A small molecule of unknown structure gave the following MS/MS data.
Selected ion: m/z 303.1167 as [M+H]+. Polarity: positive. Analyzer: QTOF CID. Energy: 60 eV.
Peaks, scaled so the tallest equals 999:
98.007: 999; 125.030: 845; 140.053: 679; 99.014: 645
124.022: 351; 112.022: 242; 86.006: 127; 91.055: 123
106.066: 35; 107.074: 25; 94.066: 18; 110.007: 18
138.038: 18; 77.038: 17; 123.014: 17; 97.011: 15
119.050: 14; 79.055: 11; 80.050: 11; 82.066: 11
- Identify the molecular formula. C16H18N2O2S
- Inferred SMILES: CCC(C)(NC(=O)C1Cc2ccccc2O1)c1nccs1
